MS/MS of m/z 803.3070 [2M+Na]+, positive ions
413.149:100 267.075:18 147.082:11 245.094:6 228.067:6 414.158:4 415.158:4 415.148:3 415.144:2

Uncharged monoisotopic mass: 390.1580
Elemental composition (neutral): C23H22N2O4
Structure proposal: Cc1ccc(C(=O)NC2CCOc3c(C)cccc32)cc1NC(=O)c1ccco1
Instrument: Bruker timsTOF Pro 2
CE: 60 eV
Collision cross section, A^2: 288.4
